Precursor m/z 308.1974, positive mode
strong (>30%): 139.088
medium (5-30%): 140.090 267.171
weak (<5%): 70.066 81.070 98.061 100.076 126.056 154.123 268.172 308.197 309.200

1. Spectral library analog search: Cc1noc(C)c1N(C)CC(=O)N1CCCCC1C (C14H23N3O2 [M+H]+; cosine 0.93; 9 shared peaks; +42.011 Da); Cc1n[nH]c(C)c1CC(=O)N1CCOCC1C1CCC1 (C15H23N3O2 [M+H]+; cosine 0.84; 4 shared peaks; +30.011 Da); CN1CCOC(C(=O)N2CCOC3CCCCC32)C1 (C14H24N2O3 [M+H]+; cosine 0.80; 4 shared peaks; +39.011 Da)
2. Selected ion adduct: [M+H]+
3. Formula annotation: C16H25N3O3
4. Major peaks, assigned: 154.123 C9H16NO+; 139.088 C7H11N2O+; 126.056 C6H8NO2+; 100.076 C5H10NO+; 98.061 C5H8NO+
5. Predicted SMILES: Cc1noc(C)c1N(C)CC(=O)N1CCOC2CCCCC21
6. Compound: 2-[(3,5-dimethyl-1,2-oxazol-4-yl)(methyl)amino]-1-(octahydro-2H-1,4-benzoxazin-4-yl)ethan-1-one
7. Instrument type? Bruker timsTOF Pro 2
8. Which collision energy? 20/40/60 eV combined
9. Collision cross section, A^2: 177.1
